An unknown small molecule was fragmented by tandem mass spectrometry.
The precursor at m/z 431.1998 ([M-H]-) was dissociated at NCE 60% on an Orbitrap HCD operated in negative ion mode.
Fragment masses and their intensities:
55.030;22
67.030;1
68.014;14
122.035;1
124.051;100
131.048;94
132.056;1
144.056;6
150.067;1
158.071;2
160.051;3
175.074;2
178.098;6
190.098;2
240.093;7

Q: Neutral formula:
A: C24H25FN6O
Q: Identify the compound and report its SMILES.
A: CN(c1nccc(=O)[nH]1)C1CCN(c2nc3ccccc3n2Cc2ccc(F)cc2)CC1
Q: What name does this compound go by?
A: Mizolastine
